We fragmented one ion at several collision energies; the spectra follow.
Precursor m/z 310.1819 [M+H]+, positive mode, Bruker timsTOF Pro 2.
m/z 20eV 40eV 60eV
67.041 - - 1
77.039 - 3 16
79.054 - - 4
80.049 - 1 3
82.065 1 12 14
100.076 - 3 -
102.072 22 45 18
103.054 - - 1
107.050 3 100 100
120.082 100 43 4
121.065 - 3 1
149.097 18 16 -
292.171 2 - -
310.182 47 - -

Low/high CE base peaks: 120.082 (C5H11FNO+) / 107.050 (C7H7O+).
Assigned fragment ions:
120.082 C5H11FNO+; 107.050 C7H7O+; 102.072 C5H9FN+; 82.065 C5H8N+; 77.039 C6H5+
Suggest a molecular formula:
C17H24FNO3
Q: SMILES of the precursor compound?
CCCOc1ccc(CCC(=O)N2CC(F)CC2CO)cc1
